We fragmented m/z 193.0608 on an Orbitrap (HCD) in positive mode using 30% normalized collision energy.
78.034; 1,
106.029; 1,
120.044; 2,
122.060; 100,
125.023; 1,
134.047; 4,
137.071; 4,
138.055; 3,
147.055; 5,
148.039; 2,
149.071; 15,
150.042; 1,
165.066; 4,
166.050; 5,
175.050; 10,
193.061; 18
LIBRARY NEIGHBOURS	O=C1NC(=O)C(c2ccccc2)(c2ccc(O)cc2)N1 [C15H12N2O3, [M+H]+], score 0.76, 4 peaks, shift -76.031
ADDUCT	[M+H]+
CANDIDATE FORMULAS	C9H8N2O3 (+0.2 ppm), C7H10F2N2S (+1.3 ppm)
FORMULA	C9H8N2O3
FRAGMENTS	175.050 C9H7N2O2+, 149.071 C8H9N2O+, 147.055 C8H7N2O+
SMILES	COc1ccc2c(C(=O)O)cnn2c1
